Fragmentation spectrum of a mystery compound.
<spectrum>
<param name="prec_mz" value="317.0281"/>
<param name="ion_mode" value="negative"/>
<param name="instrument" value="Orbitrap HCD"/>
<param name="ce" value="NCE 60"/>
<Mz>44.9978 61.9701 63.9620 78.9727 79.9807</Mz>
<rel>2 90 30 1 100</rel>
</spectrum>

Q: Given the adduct [M-H]-, what is the neutral mass? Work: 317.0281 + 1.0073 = 318.0354 Da.
Formula: C11H12ClFN4O2S, +0.1 ppm, RDBE 7 (one of 44 candidates at 5 ppm).
Which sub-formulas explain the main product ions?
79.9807 H2NO2S-, loss of C11H9ClFN3
63.9620 O2S-, loss of C11H11ClFN4
61.9701 NOS-, loss of C11H11ClFN3O
Confirmed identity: 2-{1-[(3-chloro-4-fluorophenyl)methyl]-1H-1,2,3-triazol-4-yl}ethane-1-sulfonamide, C11H12ClFN4O2S, NS(=O)(=O)CCc1cn(Cc2ccc(F)c(Cl)c2)nn1
